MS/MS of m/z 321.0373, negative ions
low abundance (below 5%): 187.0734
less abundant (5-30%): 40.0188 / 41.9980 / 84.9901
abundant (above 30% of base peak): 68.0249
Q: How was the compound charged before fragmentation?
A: [M+Cl]-
Q: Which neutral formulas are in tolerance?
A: C11H9F3N4O2 (+0.5 ppm), C16H12ClFN2 (+2.1 ppm), C7H16FN4O3PS (+5.0 ppm); 22 CHNOPSFCl formulas within 5 ppm
Q: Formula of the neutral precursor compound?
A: C11H9F3N4O2
Q: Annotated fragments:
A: 84.9901 CF3O-; 68.0249 C2H2N3-; 41.9980 CNO-; 40.0188 C2H2N-
Q: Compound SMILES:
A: O=C(NCc1ccc(OC(F)(F)F)cc1)c1cn[nH]n1
Q: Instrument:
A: Orbitrap ID-X
Q: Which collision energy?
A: NCE 60%
